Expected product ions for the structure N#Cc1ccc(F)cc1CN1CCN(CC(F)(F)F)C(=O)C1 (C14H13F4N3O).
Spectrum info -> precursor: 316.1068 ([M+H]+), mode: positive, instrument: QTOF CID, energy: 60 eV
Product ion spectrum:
76.056/2
83.011/48 <C2H2F3+>
106.047/27 <C4H6F2N+>
107.030/45 <C7H4F+>
108.025/6 <C3H4F2NO+>
110.022/76 <C3H3F3N+>
121.045/2 <C8H6F+>
126.053/18 <C4H7F3N+>
133.046/2 <C6H7F2O+>
134.041/100 <C8H5FN+>
136.056/4 <C8H7FN+>
138.053/10 <C5H7F3N+>
146.040/2 <C9H5FN+>
148.056/7 <C9H7FN+>
149.064/3 <C6H9F2NO+>
153.064/3 <C5H8F3N2+>
163.068/3 <C6H9F2N2O+>
174.058/4 <C10H7FN2+>
175.066/8 <C10H8FN2+>
177.083/9 <C10H10FN2+>
CCS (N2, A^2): 165.3
